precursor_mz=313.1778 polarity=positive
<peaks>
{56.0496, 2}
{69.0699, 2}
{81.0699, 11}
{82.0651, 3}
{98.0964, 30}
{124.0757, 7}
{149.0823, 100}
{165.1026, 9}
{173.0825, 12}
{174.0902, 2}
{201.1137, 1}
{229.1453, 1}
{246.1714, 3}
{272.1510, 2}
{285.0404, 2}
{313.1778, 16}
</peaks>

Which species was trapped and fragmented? [M+H]+. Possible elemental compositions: C18H23F3O (+1.4 ppm), C16H20N6O (+2.1 ppm), C14H25N4O2P (-3.2 ppm), C15H30ClFOS (+4.9 ppm); 14 CHNOPSFCl formulas within 5 ppm. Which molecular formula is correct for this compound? C16H20N6O. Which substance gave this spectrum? Tofacitinib. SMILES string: CC1CCN(C(=O)CC#N)CC1N(C)c1ncnc2[nH]ccc12. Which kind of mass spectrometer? Orbitrap ID-X. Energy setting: NCE 45.
